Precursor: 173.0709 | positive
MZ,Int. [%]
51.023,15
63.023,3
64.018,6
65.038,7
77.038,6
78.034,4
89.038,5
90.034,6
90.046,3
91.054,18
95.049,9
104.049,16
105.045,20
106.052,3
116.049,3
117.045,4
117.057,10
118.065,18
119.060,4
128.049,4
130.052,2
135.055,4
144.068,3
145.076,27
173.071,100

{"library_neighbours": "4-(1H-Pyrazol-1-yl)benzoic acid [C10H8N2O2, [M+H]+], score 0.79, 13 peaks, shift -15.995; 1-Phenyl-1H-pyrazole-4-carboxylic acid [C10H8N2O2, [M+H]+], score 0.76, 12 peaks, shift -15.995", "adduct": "[M+H-H2O]+", "neutral_mass": "190.0742", "candidate_formulas": "C10H10N2O2 (-0.2 ppm), C5H11ClN6 (+4.3 ppm)", "formula": "C10H10N2O2", "neutral_losses": "CO (carbon monoxide) to 145.076", "smiles": "n12ccc(C(=O)O)c1nc(C)cc2C", "instrument": "Orbitrap ID-X, MSn scans merged into one pseudo-MS2", "collision_energy": "NCE 20/40/45/60 merged"}
